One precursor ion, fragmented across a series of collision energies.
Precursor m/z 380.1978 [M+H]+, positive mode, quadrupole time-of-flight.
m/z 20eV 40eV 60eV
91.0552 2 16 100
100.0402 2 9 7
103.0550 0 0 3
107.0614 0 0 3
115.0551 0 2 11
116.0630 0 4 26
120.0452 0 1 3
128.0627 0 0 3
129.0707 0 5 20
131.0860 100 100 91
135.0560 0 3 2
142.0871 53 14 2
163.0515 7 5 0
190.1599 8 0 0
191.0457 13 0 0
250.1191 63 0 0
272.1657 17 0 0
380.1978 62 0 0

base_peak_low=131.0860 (C10H11+); base_peak_high=91.0552 (C7H7+)
Fragments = 250.1191 C12H16N3O3+, 191.0457 C9H7N2O3+, 131.0860 C10H11+, 129.0707 C10H9+, 116.0630 C9H8+, 115.0551 C9H7+, 91.0552 C7H7+
Formula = C22H25N3O3
Smiles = CCCN(C(=O)CCc1nc(-c2ccoc2)no1)C1CCc2ccccc2C1
